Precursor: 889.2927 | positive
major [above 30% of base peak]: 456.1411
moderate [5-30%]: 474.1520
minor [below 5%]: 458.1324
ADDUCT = [2M+Na]+
FORMULA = C16H22F3N7O2S
INSTRUMENT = Bruker timsTOF Pro 2
COLLISION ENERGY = 40 eV
CCS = 280.8
